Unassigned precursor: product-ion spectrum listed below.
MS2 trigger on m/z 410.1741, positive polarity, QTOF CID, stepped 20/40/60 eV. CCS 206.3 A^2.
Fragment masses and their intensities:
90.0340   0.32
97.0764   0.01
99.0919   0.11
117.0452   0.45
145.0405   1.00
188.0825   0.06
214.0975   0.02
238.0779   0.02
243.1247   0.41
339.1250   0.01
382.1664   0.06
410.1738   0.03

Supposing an [M+H]+ ion, M works out to 410.1741 - 1.0073 = 409.1668 Da.
At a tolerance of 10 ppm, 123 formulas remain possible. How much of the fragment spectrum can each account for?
C21H24N5O2P +0.2 ppm, 100%
C22H24ClN5O -0.3 ppm, 99%
C20H20FN7O2 +1.4 ppm, 100%
C18H25FN5O3P -2.6 ppm, 100%
Both C20H20FN7O2 and C21H24N5O2P annotate the same product ions, yet the formula is C20H20FN7O2 (+1.4 ppm, RDBE 14).
Working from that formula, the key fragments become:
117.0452 C7H5N2+, loss of C13H16FN5O2
99.0919 C5H11N2+, loss of C15H10FN5O2
90.0340 C6H4N+, loss of C14H17FN6O2
The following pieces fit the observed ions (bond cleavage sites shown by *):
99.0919 *CN1CCN(*)CC1
90.0340 *Nc1cccc(*)c1
The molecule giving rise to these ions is O=C(CN1CCN(C(=O)c2cccc(-n3cnnn3)c2)CC1)Nc1cccc(F)c1 (C20H20FN7O2).
